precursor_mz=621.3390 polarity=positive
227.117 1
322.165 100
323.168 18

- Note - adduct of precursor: [2M+Na]+
- Neutral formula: C16H21N5O
- Assign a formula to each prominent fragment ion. 322.165 C16H21N5NaO+
- Functional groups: amide; aniline nitrogen; benzene ring
- Elucidated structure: C1(C(=O)NC(C)c2nc[nH]n2)(c2ccc(N(C)C)cc2)CC1
- Instrument: Bruker timsTOF Pro 2
- Collision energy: 60 eV
- CCS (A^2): 264.3
